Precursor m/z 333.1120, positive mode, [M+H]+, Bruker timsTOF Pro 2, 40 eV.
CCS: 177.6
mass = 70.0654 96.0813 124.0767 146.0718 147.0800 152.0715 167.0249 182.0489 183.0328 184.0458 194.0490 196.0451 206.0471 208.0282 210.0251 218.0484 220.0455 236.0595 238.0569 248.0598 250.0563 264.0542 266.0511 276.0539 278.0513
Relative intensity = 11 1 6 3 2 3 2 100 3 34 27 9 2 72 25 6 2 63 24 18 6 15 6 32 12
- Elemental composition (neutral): C16H17ClN4O2
- Elucidated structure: Cn1c(NC(=O)C2CC(=O)N(C3CC3)C2)nc2cc(Cl)ccc21
